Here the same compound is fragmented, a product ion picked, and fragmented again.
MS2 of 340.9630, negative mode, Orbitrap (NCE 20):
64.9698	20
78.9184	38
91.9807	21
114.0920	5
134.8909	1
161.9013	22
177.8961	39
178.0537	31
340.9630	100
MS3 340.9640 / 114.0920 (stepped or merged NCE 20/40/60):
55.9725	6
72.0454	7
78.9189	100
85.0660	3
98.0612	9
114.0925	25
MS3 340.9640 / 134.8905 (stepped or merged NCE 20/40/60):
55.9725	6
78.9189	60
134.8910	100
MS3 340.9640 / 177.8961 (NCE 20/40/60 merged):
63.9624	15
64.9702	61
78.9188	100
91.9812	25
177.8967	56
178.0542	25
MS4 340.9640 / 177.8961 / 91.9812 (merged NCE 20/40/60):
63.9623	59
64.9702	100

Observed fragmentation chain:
C9H14BrN2O3S2-, minus C3H2BrNO2S2 gives C6H12NO-
Q: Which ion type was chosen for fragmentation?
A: [M-H]-
Q: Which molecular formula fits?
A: C9H15BrN2O3S2
Q: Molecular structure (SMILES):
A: CC(C)CC(O)CNS(=O)(=O)c1sncc1Br
